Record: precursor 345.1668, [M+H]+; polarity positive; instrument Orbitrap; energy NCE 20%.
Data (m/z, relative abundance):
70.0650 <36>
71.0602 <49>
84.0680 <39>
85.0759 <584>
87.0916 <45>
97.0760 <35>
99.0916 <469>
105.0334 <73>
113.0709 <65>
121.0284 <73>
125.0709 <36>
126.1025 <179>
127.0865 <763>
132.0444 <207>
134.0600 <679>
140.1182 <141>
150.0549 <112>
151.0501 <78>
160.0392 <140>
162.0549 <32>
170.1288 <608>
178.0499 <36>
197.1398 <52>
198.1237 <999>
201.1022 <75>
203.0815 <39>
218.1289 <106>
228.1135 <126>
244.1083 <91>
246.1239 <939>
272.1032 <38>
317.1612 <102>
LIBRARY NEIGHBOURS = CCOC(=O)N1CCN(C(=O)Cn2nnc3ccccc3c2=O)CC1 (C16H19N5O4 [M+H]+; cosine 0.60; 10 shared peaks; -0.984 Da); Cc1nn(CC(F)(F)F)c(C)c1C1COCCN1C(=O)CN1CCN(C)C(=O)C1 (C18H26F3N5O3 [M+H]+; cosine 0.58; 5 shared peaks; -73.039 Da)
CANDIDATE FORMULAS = C12H25FN2O8 (+0.1 ppm), C16H20N6O3 (-0.5 ppm), C16H28N2O2S2 (+0.9 ppm), C13H29O8P (-1.4 ppm), C11H21ClN10O (+2.0 ppm); 29 CHNOPSFCl formulas within 5 ppm
FORMULA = C16H20N6O3
GROUPS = amide, urea, benzene ring, piperazine
SMILES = CCNC(=O)N1CCN(C(=O)Cn2nnc3ccccc3c2=O)CC1
